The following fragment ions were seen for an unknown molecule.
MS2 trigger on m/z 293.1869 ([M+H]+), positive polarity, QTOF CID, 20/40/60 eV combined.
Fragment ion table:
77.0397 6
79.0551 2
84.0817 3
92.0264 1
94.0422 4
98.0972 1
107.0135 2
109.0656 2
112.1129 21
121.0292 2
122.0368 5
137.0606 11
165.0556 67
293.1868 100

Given [M+H]+, one obtains M = 293.1869 - 1.0073 = 292.1796 Da.
For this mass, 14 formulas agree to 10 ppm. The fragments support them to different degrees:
C16H24N2O3 +3.2 ppm, 95%
C14H26F2N2S +3.9 ppm, 74%
C10H25N6O2P +6.7 ppm, 37%
C9H21FN8O2 +8.5 ppm, 37%
m/z 137.0606 -> C8H9O2+ (from C16H24N2O3); no match within C14H26F2N2S.
The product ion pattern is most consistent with C16H24N2O3 (mass error +3.2 ppm, RDBE 6).
My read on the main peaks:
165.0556 C9H9O3+, loss of C7H16N2
137.0606 C8H9O2+, loss of C8H16N2O
122.0368 C7H6O2+, loss of C9H19N2O
112.1129 C7H14N+, loss of C9H11NO3
94.0422 C6H6O+, loss of C10H19N2O2
84.0817 C5H10N+, loss of C11H15NO3
77.0397 C6H5+, loss of C10H20N2O3; phenyl
The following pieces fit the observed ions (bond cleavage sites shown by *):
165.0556 *C(=O)c1ccc(OC)c(OC)c1
137.0606 *c1ccc(OC)c(OC)c1
112.1129 *CC1CCCN1CC
Result: N-[(1-ethylpyrrolidin-2-yl)methyl]-3,4-dimethoxybenzamide | C16H24N2O3 | CCN1CCCC1CNC(=O)c1ccc(OC)c(OC)c1
